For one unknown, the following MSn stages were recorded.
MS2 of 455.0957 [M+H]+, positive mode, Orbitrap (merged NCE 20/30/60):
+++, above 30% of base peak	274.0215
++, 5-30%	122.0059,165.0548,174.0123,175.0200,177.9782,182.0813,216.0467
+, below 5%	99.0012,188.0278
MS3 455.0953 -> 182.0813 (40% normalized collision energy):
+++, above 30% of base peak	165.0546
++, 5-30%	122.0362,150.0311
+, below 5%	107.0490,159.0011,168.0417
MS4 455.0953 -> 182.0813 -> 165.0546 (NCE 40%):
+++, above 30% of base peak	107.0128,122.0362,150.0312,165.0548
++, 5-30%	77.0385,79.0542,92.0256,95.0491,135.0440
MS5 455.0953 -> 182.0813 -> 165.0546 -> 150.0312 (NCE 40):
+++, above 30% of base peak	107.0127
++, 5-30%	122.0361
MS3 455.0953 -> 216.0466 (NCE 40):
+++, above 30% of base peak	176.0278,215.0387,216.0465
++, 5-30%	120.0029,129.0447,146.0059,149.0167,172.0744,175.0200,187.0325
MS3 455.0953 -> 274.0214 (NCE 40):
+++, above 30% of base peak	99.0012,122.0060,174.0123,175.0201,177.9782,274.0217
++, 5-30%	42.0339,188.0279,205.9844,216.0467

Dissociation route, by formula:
C20H19N6O3S2+ -(C11H7N5S2)-> C9H12NO3+ -(H3N)-> C9H9O3+ -(CH3)-> C8H6O3+
C20H19N6O3S2+ -(C9H11NO3)-> C11H8N5S2+
Formula	C20H18N6O3S2
Smiles	COc1cccc(OC)c1C(=O)NC(=S)Nc1cccc(-c2nn3c(C)nnc3s2)c1
